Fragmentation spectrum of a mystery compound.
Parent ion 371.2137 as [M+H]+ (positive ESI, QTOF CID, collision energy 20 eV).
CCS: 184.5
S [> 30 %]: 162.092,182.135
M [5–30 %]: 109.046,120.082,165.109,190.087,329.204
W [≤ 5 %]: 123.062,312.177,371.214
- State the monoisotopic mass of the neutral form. 370.2057
- Looking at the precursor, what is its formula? C22H28FN2O2+
- Key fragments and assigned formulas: 329.204 C20H26FN2O+, 190.087 C11H12NO2+, 182.135 C11H17FN+, 165.109 C11H14F+, 109.046 C7H6F+
- Fragment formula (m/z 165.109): C11H14F+
- What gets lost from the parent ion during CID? C2H2O (ketene) to 329.204
- Are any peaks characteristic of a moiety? 109.046 = fluorobenzyl
- What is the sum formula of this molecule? C22H27FN2O2
- IHD? 10
- Moieties: amide; benzene ring; aryl fluoride
- Inferred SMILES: CC(=O)NC(Cc1ccccc1)C(=O)NC(Cc1ccc(F)cc1)C(C)C
- Compound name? (2S)-2-acetamido-N-[1-(4-fluorophenyl)-3-methylbutan-2-yl]-3-phenylpropanamide
